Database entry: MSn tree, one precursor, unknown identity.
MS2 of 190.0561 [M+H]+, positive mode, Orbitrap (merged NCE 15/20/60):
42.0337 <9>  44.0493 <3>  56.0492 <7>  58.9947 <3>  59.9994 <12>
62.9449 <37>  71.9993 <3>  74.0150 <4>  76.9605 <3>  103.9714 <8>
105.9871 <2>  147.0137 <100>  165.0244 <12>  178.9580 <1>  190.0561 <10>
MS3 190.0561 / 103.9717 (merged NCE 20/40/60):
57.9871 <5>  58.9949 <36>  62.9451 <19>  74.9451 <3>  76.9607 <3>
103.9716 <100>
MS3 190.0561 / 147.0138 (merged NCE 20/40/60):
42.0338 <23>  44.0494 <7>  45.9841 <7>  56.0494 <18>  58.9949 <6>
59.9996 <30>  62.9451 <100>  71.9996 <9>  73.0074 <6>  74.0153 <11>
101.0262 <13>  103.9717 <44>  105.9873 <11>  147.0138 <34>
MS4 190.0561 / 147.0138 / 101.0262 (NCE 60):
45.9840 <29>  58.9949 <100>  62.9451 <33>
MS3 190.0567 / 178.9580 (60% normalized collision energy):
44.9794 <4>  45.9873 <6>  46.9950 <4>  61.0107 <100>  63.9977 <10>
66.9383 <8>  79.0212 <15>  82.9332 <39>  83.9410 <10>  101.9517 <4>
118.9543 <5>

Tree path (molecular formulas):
C6H13N3PS+, minus C4H10N2 gives C2H3NPS+
C6H13N3PS+, minus C2H5N gives C4H8N2PS+, minus CH2S gives C3H6N2P+
- What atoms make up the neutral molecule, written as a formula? C6H12N3PS
- Name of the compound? thiotepa
- Proposed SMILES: S=P(N1CC1)(N1CC1)N1CC1
